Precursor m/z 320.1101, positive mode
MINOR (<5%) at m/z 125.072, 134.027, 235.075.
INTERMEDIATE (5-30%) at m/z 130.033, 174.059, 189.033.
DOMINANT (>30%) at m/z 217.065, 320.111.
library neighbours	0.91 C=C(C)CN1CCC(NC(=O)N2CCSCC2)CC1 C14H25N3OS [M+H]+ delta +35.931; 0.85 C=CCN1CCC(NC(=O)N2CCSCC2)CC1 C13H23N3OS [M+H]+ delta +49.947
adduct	[M+H]+
formula	C12H21N3O3S2
fragments	217.065 C8H13N2O3S+, 189.033 C6H9N2O3S+, 174.059 C7H12NO2S+, 130.033 C5H8NOS+
smiles	O=C(N1CCSCC1)N1CCC(N2CCCS2(=O)=O)C1
instrument	Bruker timsTOF Pro 2
collision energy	20 eV
ccs	164.7
